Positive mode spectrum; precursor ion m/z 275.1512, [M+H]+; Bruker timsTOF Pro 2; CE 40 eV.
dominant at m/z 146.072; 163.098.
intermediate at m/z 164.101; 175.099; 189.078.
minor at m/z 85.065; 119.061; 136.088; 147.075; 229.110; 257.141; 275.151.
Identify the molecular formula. C14H18N4O2
Structure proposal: Cc1[nH]c2ncnc(NC(=O)C3CCCOC3)c2c1C
